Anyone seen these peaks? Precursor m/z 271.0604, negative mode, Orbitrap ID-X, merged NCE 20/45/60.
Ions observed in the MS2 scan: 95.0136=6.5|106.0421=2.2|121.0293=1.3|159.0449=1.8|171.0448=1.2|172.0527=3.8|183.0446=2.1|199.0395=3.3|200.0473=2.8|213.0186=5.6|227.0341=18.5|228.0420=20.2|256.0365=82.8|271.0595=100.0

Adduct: [M-H]-
Formula: C15H12O5
Np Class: Polyketides / Xanthones
Smiles: COc1cc(O)c2c(=O)c3c(C)cc(O)cc3oc2c1
Name: Griseoxanthone C
